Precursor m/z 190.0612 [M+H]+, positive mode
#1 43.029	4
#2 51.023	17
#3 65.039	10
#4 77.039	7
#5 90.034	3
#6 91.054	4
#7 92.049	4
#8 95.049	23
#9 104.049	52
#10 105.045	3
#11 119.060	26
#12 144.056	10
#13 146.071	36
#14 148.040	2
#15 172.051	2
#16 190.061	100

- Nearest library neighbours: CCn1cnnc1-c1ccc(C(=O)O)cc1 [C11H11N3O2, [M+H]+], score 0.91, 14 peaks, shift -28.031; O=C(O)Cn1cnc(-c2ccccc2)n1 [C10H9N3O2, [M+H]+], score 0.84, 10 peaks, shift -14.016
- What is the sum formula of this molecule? C9H7N3O2
- Formula, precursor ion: C9H8N3O2+
- What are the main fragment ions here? 146.071 C8H8N3+; 144.056 C8H6N3+; 95.049 C6H7O+
- What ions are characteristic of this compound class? 77.039 = phenyl
- SMILES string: O=C(O)c1ccc(-c2ncn[nH]2)cc1
- MS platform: Orbitrap ID-X, MSn scans merged into one pseudo-MS2
- CE: NCE 20/40/45/60 merged
